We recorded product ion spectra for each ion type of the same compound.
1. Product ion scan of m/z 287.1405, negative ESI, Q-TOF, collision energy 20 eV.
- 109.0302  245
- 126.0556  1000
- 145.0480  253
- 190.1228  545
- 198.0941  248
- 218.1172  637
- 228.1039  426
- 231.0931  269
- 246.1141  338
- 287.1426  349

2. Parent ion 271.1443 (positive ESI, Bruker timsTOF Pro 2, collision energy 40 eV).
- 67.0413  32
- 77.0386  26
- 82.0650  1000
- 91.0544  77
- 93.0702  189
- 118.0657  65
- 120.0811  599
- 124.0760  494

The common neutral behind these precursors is 288.1478 from 287.1405 as [M-H]-, 288.1476 from 271.1443 as [M+H-H2O]+.
From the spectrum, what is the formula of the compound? C16H20N2O3
Product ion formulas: from the [M-H]- precursor, 228.1039 C14H14NO2-
SMILES: Cc1noc(C)c1C(C)C(=O)NCc1ccccc1CO
